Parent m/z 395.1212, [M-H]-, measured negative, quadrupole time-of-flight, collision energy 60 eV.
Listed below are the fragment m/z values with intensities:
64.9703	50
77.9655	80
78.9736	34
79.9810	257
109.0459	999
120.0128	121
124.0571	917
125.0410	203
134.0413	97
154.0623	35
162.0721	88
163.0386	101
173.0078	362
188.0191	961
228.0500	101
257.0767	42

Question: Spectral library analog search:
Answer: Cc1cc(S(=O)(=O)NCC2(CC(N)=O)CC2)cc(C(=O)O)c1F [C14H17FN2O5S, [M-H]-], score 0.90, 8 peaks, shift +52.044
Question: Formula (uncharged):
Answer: C17H21FN4O4S
Question: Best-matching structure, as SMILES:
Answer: Cc1ccc(F)cc1S(=O)(=O)NC1CCN(c2cc(=O)n(C)c(=O)n2C)C1
